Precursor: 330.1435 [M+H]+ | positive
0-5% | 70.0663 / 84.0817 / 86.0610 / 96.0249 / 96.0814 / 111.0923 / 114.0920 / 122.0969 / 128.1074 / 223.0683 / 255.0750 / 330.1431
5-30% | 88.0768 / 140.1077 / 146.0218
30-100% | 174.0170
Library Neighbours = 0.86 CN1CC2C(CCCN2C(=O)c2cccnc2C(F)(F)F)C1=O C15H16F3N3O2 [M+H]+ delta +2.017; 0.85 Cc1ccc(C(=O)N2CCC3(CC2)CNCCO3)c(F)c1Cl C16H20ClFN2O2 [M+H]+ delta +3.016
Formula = C15H18F3N3O2
Fragments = 255.0750 C12H10F3N2O+; 174.0170 C7H3F3NO+; 146.0218 C6H3F3N+; 140.1077 C8H14NO+; 88.0768 C4H10NO+
Smiles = CN1CCOC2CCN(C(=O)c3cccnc3C(F)(F)F)CC21
Name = 3-{4-methyl-octahydro-2H-pyrido[4,3-b][1,4]oxazine-6-carbonyl}-2-(trifluoromethyl)pyridine
Instrument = Bruker timsTOF Pro 2
Collision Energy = 40 eV
Ccs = 171.6
